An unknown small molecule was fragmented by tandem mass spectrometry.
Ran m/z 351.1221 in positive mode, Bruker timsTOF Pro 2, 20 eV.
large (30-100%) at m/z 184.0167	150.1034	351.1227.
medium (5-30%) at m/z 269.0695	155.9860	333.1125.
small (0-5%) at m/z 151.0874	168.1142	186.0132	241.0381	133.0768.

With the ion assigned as [M+H]+, the free molecule has mass 351.1221 - 1.0073 = 350.1148.
Formula: C16H19ClN4O3, +0.7 ppm, RDBE 9 (one of 100 candidates at 10 ppm).
Observed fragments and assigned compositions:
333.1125 C16H18ClN4O2+, loss of water (H2O)
269.0695 C12H14ClN2O3+, loss of C4H6N2
184.0167 C8H7ClNO2+, loss of C8H13N3O
155.9860 C6H3ClNO2+, loss of C10H17N3O
150.1034 C8H12N3+, loss of C8H8ClNO3
Name: 5-chloro-6-ethoxy-N-[(2R,3S)-2-(1-methyl-1H-pyrazol-4-yl)oxolan-3-yl]pyridine-3-carboxamide; Formula: C16H19ClN4O3; SMILES: CCOc1ncc(C(=O)NC2CCOC2c2cnn(C)c2)cc1Cl
